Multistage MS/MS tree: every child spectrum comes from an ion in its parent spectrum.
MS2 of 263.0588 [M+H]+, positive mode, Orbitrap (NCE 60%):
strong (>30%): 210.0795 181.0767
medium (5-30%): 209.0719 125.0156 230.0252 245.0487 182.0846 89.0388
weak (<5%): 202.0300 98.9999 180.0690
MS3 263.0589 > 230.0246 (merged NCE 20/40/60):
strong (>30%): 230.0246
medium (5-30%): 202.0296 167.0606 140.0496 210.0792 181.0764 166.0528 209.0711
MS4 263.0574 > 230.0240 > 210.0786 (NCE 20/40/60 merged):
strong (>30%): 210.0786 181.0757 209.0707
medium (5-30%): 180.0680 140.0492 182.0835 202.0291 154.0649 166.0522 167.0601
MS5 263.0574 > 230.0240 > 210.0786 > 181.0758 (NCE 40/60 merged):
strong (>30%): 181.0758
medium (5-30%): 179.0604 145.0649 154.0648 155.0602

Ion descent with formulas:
C13H12ClN2O2+ -(CH5O)-> C12H7ClN2O+
Deduce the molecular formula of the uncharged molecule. C13H11ClN2O2
Likely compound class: Pyridinecarboxylic acids and derivatives
Structure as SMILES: Cc1c(Cl)cccc1Nc1ncccc1C(=O)O
What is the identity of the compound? Clonixin
